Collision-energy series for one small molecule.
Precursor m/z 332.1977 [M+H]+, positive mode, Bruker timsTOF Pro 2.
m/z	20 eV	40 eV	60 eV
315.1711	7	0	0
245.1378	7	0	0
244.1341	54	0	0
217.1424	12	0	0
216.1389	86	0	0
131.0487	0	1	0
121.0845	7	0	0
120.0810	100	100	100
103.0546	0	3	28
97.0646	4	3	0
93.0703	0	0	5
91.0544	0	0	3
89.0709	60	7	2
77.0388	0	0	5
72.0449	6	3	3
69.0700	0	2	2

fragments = 244.1341 C15H18NO2+; 216.1389 C14H18NO+; 120.0810 C8H10N+; 103.0546 C8H7+; 89.0709 C3H9N2O+
formula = C18H25N3O3
smiles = NC(=O)CCNC(=O)C(Cc1ccccc1)NC(=O)C1CCCC1
